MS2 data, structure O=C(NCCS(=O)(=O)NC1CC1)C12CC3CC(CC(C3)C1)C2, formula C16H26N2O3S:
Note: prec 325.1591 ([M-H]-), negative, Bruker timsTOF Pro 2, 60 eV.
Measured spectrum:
63.9624:100 178.1234:46 78.9861:34 64.9701:25 204.1392:18 120.0123:11 134.0277:4 177.1289:4 177.1263:3
